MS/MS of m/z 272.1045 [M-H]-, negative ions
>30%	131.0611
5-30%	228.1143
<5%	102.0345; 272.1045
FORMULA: C14H15N3O3
FRAGMENTS: 228.1143 C13H14N3O-, 131.0611 C8H7N2-
NEUTRAL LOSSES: CO2 (carbon dioxide) to 228.1143
SMILES: Cn1nc(C(=O)N2CCC(C(=O)O)C2)c2ccccc21
INSTRUMENT: Orbitrap ID-X
COLLISION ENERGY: NCE 30
